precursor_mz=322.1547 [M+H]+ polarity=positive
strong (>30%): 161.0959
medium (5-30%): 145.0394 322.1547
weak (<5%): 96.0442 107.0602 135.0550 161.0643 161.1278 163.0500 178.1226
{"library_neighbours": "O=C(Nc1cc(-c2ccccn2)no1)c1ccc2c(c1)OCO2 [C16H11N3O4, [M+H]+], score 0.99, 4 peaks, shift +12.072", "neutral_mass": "321.1477", "formula": "C19H19N3O2", "precursor_ion": "C19H20N3O2+", "fragments": "178.1226 C11H16NO+, 161.0959 C11H13O+, 145.0394 C8H5N2O+", "smiles": "CC(C)(C)c1ccc(C(=O)Nc2cc(-c3ccccn3)no2)cc1", "name": "4-TERT-BUTYL-N-[3-(PYRIDIN-2-YL)-1,2-OXAZOL-5-YL]BENZAMIDE", "instrument": "Orbitrap ID-X", "collision_energy": "NCE 30%"}
